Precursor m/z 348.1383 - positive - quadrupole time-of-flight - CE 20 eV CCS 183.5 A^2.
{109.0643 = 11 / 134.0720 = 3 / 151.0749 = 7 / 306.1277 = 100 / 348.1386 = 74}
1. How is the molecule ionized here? [M+H]+
2. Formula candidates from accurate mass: C17H21N3O3S (+1.9 ppm), C14H28ClF2NS2 (-2.7 ppm), C11H26ClN3O5S (+8.2 ppm), C14H17N7O4 (-9.2 ppm); 71 CHNOPSFCl formulas within 10 ppm
3. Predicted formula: C17H21N3O3S
4. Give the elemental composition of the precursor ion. C17H22N3O3S+
5. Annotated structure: CC(=O)Nc1ncccc1NS(=O)(=O)c1ccc(CC(C)C)cc1
